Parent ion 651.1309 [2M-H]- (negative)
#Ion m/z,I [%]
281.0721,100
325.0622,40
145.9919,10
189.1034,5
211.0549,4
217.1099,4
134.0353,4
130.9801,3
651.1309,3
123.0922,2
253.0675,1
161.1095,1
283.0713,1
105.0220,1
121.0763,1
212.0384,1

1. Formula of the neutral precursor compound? C12H14N4O5S
2. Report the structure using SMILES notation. c1ccoc1S(=O)(=O)N1CCCC(n2cc(C(=O)O)nn2)C1
3. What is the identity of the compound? 1-[1-(furan-2-sulfonyl)piperidin-3-yl]-1H-1,2,3-triazole-4-carboxylic acid
4. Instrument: Bruker timsTOF Pro 2
5. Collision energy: stepped 20/40/60 eV
6. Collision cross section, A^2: 235.0
